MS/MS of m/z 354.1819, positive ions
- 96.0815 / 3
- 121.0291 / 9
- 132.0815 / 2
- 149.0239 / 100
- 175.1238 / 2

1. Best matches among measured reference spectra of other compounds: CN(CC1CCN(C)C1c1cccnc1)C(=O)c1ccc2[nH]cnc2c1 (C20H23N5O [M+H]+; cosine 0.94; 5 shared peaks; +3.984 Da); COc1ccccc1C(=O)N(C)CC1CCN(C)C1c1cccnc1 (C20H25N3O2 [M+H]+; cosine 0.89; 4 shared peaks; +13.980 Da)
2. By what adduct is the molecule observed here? [M+H]+
3. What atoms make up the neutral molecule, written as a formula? C20H23N3O3
4. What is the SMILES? CN(CC1CCN(C)C1c1cccnc1)C(=O)c1ccc2c(c1)OCO2
5. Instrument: Bruker timsTOF Pro 2
6. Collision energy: 40 eV
7. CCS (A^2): 187.1
